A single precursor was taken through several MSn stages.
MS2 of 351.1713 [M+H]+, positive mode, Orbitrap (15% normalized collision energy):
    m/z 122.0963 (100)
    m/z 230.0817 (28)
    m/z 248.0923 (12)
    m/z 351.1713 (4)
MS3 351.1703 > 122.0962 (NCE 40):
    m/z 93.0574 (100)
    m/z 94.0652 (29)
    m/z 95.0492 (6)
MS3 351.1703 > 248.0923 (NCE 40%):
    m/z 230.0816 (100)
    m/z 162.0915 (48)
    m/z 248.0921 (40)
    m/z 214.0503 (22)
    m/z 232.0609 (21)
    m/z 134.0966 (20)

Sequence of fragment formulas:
C21H23N2O3+ -(C13H11NO3)-> C8H12N+
Q: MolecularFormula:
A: C21H22N2O3
Q: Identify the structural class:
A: Benzenoids > Benzene and substituted derivatives > Anilides
Q: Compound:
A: Paquinimod
Q: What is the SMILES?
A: CCc1cccc2c1c(O)c(C(=O)N(CC)c1ccccc1)c(=O)n2C
